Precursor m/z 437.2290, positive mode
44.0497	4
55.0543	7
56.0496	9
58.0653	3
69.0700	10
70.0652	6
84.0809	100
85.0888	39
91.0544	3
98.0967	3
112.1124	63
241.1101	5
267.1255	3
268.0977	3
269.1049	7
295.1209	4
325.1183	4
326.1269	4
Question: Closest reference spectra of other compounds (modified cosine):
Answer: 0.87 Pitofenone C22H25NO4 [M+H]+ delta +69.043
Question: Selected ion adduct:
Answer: [M+H]+
Question: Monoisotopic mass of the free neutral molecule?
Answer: 436.2223
Question: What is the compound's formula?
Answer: C23H28N6O3
Question: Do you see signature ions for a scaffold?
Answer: 84.0809 = tetrahydropyridinium (piperidine type)
Question: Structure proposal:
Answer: Cc1cn2c3c(=O)n(C)c(=O)n(C)c3nc2n1-c1ccc(OCCN2CCCCC2)cc1
Question: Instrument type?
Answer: Orbitrap ID-X
Question: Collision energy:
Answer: 60% (normalized)
